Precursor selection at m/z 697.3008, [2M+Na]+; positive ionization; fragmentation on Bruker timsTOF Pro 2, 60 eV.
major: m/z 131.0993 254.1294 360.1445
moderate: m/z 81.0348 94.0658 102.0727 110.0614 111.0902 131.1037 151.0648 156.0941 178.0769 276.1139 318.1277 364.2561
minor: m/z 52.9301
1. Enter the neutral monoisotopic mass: 337.1550
2. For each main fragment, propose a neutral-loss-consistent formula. 360.1445 C15H20FN5NaO3+; 254.1294 C12H17FN3O2+; 131.0993 C6H12FN2+
3. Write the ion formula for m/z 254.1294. C12H17FN3O2+
4. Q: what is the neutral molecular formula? C15H20FN5O3
5. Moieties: tertiary amine, urea, pyrrolidine, furan
6. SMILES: Cc1nc(CN2CC(F)CC2CNC(=O)NCc2ccco2)no1
